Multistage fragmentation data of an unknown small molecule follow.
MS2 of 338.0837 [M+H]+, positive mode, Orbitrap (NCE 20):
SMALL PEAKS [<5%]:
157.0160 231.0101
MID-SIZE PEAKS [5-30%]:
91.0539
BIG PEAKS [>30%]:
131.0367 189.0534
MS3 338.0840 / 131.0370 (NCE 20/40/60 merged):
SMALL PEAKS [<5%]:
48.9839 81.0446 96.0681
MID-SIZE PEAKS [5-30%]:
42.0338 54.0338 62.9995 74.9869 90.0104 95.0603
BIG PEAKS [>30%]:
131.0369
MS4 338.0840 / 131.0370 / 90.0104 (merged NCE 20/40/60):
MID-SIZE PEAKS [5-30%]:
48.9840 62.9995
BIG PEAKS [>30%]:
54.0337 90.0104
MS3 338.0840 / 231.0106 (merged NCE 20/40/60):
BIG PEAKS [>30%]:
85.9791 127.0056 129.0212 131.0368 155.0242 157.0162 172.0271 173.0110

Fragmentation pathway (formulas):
C14H17ClN5OS+, minus C9H9N3OS gives C5H8ClN2+, minus C2H3N gives C3H5ClN+
C14H17ClN5OS+, minus C7H9N gives C7H8ClN4OS+
So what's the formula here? C14H16ClN5OS
Suggested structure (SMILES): Cc1nn(C)c(C(=O)NNC(=S)NCc2ccccc2)c1Cl
